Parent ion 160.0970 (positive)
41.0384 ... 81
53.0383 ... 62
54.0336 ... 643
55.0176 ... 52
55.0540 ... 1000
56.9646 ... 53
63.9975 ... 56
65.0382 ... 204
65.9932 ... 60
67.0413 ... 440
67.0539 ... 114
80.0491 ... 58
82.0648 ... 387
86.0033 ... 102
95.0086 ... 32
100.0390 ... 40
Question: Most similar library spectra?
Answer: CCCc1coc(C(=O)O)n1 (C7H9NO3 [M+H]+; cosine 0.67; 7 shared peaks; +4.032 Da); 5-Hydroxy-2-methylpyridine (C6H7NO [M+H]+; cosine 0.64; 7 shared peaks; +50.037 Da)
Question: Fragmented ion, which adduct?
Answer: [M+H]+
Question: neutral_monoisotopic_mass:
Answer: 159.0895
Question: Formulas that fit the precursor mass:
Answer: C7H13NO3 (+1.1 ppm)
Question: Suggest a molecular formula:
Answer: C7H13NO3
Question: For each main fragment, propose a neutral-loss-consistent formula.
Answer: 82.0648 C5H8N+; 67.0413 C4H5N+; 65.0382 C5H5+; 55.0540 C4H7+; 54.0336 C3H4N+
Question: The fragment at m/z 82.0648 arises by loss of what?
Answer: C2H6O3
Question: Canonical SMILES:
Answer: COC1(C(N)C(=O)O)CCC1
Question: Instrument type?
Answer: Orbitrap ID-X
Question: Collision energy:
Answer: NCE 60
